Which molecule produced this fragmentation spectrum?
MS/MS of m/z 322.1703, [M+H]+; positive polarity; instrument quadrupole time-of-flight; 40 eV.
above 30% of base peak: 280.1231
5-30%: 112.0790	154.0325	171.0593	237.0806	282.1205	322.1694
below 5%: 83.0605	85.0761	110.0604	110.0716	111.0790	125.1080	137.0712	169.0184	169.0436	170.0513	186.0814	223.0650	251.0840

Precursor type [M+H]+; M(neutral) = 322.1703 - 1.0073 = 321.1630 Da.
10 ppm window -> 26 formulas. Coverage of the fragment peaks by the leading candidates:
C15H23N5OS +2.2 ppm, 93%
C14H25ClFN3O2 +3.4 ppm, 89%
C13H25FN3O3P +3.9 ppm, 90%
C12H21F2N5O3 +5.5 ppm, 89%
C17H24ClN3O +7.0 ppm, 89%
Fragment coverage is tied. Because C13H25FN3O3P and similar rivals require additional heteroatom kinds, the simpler C15H23N5OS is chosen (+2.2 ppm; RDBE 7).
Assign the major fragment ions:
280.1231 C12H18N5OS+, loss of propene (C3H6)
251.0840 C10H13N5OS+, loss of C5H11
237.0806 C10H13N4OS+, loss of C5H11N
223.0650 C9H11N4OS+, loss of C6H13N
83.0605 C4H7N2+, loss of C11H17N3OS
Fragments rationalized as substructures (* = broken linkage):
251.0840 *Cc1cc(=O)n2nc(N3CCN(*)CC3)sc2n1
83.0605 *N1CCN(*)CC1
Assigned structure CCCc1cc(=O)n2nc(N3CCN(C(C)C)CC3)sc2n1; molecular formula C15H23N5OS.
